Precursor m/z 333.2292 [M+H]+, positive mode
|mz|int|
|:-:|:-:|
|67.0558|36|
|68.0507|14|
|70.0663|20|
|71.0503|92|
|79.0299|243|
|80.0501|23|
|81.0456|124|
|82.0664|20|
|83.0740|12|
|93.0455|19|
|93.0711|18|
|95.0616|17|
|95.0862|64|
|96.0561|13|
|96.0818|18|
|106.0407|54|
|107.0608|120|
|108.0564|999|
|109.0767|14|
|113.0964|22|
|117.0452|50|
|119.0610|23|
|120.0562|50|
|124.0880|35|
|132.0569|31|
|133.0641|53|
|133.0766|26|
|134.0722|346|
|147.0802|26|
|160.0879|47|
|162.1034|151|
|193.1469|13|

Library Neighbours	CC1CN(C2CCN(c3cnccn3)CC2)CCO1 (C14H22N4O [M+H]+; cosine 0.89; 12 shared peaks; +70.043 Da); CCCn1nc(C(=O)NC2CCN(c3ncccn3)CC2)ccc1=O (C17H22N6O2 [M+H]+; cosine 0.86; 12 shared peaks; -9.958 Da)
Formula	C18H28N4O2
Smiles	CCC1OCCCC1C(=O)N(C)C1CCN(c2cnccn2)CC1
Instrument	Bruker timsTOF Pro 2
Collision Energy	60 eV
Ccs	183.9
